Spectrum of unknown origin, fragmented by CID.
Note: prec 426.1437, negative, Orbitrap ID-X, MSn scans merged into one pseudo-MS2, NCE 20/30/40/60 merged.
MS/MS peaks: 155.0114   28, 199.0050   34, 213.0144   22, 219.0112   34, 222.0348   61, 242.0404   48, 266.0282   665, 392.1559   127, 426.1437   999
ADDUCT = [M-H]-
FORMULA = C18H23F6N3S
GROUPS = tertiary amine; benzene ring; trifluoromethyl
SMILES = CN(C)C1CCCCC1NC(=S)NCc1cc(C(F)(F)F)cc(C(F)(F)F)c1
